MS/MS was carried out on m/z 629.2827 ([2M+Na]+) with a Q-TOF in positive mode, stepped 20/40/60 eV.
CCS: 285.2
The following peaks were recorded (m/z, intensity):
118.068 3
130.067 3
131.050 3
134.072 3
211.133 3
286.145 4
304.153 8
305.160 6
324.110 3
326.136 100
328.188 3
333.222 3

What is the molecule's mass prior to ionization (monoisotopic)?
303.1471
Formula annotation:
C17H21NO4
Major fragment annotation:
286.145 C17H20NO3+; 131.050 C9H7O+
Can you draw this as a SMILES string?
COCC1(C(=O)O)CCCN(C(=O)C2Cc3ccccc32)C1
